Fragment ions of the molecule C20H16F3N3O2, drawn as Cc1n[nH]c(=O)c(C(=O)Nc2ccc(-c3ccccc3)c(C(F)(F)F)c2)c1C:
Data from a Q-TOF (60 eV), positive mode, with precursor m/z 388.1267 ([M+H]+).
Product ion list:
65.0390 [0.11] 77.0386 [0.48] 80.0496 [0.19] 82.0289 [0.05] 94.0413 [0.06] 95.0498 [0.87] 123.0561 [0.33] 150.0682 [0.04] 151.0511 [1.00] 152.0608 [0.42] 201.0515 [0.65] 230.0977 [0.09] 272.1064 [0.05] 298.0848 [0.09] 307.0803 [0.09] 326.0778 [0.08]
Collision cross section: 193.1
